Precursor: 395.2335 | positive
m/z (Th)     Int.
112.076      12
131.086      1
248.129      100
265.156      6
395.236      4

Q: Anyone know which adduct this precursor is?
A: [M+H]+
Q: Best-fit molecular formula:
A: C24H30N2O3
Q: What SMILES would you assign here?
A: N1(C(=O)COc2ccc(CNC3CCCc4ccccc43)cc2OC)CCCC1
Q: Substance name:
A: 2-(2-methoxy-4-{[(1,2,3,4-tetrahydronaphthalen-1-yl)amino]methyl}phenoxy)-1-(pyrrolidin-1-yl)ethan-1-one
Q: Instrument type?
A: Bruker timsTOF Pro 2
Q: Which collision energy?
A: 20 eV
Q: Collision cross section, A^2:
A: 154.8
